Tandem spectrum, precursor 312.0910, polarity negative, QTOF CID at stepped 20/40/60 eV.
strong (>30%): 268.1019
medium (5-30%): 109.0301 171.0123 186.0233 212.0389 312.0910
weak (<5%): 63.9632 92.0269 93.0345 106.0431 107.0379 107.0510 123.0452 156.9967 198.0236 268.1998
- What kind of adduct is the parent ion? [M-H]-
- What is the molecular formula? C14H19NO5S
- Give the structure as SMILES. COc1cccc(S(=O)(=O)N2CC(C(=O)O)CCC2C)c1
